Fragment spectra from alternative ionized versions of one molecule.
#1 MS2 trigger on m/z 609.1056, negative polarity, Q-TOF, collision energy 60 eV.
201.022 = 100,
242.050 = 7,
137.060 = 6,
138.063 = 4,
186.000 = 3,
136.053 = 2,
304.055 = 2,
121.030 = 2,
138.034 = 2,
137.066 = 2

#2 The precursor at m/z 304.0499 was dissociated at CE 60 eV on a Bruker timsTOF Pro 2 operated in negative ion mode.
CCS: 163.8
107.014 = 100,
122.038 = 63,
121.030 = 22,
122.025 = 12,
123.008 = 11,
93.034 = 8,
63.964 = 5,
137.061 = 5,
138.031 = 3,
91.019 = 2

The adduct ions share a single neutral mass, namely 305.0564 from 609.1056 as [2M-H]-; 305.0572 from 304.0499 as [M-H]-.
Q: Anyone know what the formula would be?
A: C11H15NO7S
Q: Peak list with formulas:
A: from the [2M-H]- precursor, 242.050 C10H12NO4S-, 201.022 C8H9O4S-, 137.060 C8H9O2-
Q: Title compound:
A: 2-(3,4-dimethoxybenzenesulfonamido)-3-hydroxypropanoic acid
Q: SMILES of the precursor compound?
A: c1cc(S(=O)(=O)NC(CO)C(=O)O)cc(OC)c1OC
